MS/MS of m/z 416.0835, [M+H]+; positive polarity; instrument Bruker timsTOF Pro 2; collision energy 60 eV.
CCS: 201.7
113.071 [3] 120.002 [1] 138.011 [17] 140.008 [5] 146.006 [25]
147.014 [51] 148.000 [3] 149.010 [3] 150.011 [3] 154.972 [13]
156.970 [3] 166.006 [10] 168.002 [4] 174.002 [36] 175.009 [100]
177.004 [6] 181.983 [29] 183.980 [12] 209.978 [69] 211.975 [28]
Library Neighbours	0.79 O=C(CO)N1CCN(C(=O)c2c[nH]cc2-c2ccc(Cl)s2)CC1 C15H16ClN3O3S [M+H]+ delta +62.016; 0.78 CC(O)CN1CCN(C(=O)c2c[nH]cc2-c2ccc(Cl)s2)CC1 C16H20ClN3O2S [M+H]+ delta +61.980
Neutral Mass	415.0757
Formula	C20H18ClN3O3S
Fragments	209.978 C9H5ClNOS+; 181.983 C8H5ClNS+; 174.002 C9H4NOS+; 147.014 C8H5NS+; 146.006 C8H4NS+; 113.071 C5H9N2O+
Groups	amide; carbamate; benzene ring; piperazine; thiophene; aryl chloride
Smiles	O=C(Oc1ccccc1)N1CCN(C(=O)c2c[nH]cc2-c2ccc(Cl)s2)CC1
